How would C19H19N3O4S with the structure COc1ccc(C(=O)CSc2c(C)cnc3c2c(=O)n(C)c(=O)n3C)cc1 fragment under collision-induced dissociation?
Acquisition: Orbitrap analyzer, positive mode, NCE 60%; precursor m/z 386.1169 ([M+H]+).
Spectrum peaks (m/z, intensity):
> 250.065 13
> 237.057 100
> 236.049 78
> 223.059 6
> 222.088 57
> 192.059 7
> 191.069 10
> 179.028 38
> 165.066 15
> 165.037 7
> 153.048 10
> 152.016 12
> 150.013 16
> 135.044 49
> 132.057 6
> 121.065 38
